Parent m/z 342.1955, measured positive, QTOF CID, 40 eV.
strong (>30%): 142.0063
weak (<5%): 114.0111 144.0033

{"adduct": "[M+H]+", "formula": "C17H28ClN3O2", "smiles": "CC(C)N(CCO)CC1CCN(C(=O)c2cc(Cl)cn2C)CC1"}
